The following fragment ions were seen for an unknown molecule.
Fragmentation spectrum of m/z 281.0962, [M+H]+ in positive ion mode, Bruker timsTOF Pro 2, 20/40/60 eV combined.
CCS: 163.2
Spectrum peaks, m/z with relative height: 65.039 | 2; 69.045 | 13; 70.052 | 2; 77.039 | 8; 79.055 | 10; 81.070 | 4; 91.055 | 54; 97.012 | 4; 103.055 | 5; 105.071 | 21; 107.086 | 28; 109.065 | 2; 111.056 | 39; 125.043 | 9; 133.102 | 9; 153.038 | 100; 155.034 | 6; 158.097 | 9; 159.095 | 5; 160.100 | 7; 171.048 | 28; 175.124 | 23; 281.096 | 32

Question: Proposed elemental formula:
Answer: C13H16N2O3S
Question: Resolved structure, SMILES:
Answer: Cc1nc(C(C)S(=O)(=O)c2ccc(C)c(C)c2)no1
